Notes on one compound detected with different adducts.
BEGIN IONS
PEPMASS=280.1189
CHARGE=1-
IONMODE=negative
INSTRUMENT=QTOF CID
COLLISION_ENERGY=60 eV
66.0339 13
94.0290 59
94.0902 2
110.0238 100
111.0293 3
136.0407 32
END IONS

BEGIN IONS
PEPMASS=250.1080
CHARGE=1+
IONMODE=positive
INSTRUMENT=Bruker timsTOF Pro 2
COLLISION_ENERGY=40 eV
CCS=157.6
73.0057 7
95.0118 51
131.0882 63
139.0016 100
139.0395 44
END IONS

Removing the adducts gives 281.1262 from 280.1189 as [M-H]-; 281.1269 from 250.1080 as [M+H-CH3OH]+.
1. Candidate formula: C14H19NO5
2. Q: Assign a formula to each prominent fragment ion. from the [M+H-CH3OH]+ precursor, 139.0016 C6H3O4+; 95.0118 C5H3O2+
3. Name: 5-[(3-methoxy-2,2,3-trimethylcyclobutyl)carbamoyl]furan-2-carboxylic acid
4. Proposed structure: COC1(C)CC(NC(=O)c2ccc(C(=O)O)o2)C1(C)C
